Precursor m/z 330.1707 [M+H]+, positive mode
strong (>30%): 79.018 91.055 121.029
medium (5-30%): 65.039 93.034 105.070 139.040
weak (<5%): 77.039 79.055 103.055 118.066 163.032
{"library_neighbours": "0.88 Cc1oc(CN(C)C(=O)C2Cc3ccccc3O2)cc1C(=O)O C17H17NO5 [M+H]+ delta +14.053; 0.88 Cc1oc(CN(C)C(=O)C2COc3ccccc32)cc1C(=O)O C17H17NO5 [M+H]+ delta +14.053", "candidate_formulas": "C19H23NO4 (+2.2 ppm), C10H28N5O3PS (-4.9 ppm), C14H29F2NOS2 (-7.4 ppm), C16H27NO4S (-8.1 ppm), C12H28FN3O2S2 (+8.3 ppm); 35 CHNOPSFCl formulas within 10 ppm", "formula": "C19H23NO4", "fragments": "121.029 C7H5O2+, 91.055 C7H7+, 79.018 C5H3O+", "diagnostic_ions": "91.055 = benzyl/tropylium; 77.039 = phenyl", "name": "2-methyl-5-[(3-methyl-2-phenylpentanamido)methyl]furan-3-carboxylic acid", "smiles": "CCC(C)C(C(=O)NCc1cc(C(=O)O)c(C)o1)c1ccccc1", "instrument": "Bruker timsTOF Pro 2", "collision_energy": "60 eV", "ccs": "183.2"}
